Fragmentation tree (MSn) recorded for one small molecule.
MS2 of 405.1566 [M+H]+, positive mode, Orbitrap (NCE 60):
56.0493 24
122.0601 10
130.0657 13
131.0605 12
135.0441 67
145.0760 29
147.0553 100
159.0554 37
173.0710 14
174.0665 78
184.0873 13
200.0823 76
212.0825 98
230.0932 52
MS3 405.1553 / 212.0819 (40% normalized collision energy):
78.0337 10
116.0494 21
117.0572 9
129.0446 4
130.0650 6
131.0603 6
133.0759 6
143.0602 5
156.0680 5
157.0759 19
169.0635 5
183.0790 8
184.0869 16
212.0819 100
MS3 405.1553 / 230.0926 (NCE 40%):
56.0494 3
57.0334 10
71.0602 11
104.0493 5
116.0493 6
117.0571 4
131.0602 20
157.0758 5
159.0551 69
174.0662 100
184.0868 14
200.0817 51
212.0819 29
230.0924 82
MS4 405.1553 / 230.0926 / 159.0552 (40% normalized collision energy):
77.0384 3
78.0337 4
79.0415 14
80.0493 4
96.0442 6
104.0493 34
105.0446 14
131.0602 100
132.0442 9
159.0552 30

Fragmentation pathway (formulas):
C22H21N4O4+, minus C10H11NO3 gives C12H10N3O+
formula: C22H20N4O4
smiles: O=C(CC1COc2ccccc2O1)N1CC(n2nc(-c3ccncc3)ccc2=O)C1
